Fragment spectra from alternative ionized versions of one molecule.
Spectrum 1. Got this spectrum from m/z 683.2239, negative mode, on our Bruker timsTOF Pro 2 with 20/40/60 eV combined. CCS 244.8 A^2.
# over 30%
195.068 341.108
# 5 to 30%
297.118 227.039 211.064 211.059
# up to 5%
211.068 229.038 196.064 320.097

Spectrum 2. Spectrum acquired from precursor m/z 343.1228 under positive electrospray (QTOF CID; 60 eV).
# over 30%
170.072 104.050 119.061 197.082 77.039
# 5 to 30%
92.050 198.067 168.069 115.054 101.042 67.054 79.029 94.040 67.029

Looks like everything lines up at 342.1156 from 683.2239 as [2M-H]-; 342.1155 from 343.1228 as [M+H]+ neutral.
formula	C17H18N4O2S
fragments	from the [2M-H]- precursor, 297.118 C16H17N4S-, 195.068 C11H7N4-
smiles	CCCCC(Sc1ccc2nnc(-c3ccccc3)n2n1)C(=O)O
